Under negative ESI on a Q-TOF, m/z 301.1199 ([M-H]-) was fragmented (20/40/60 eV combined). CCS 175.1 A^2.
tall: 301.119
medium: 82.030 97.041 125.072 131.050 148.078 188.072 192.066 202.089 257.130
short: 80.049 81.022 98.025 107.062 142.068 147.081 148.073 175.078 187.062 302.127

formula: C16H18N2O4
smiles: CCc1cc(CNC(=O)CCc2ccc(C(=O)O)cc2)on1
